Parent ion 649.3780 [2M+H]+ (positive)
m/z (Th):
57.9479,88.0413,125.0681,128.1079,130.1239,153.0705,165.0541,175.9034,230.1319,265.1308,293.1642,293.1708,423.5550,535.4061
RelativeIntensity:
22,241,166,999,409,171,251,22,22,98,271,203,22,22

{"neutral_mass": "324.1849", "formula": "C17H25FN2O3", "fragments": "153.0705 C9H10FO+; 130.1239 C7H16NO+; 128.1079 C7H14NO+", "smiles": "c1(COC)cc(CNC(=O)N2CCOC(C)(CC)C2)ccc1F", "instrument": "Bruker timsTOF Pro 2", "collision_energy": "60 eV", "ccs": "244.9"}
